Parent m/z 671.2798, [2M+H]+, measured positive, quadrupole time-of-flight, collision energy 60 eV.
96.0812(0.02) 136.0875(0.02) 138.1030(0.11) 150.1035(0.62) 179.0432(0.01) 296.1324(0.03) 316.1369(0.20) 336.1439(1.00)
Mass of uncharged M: 335.1358. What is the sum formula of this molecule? C16H16F3N5. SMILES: FC(F)(F)c1ccc(NCc2nnc3n2CCCCC3)cc1C#N. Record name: 5-[({5H,6H,7H,8H,9H-[1,2,4]triazolo[4,3-a]azepin-3-yl}methyl)amino]-2-(trifluoromethyl)benzonitrile.
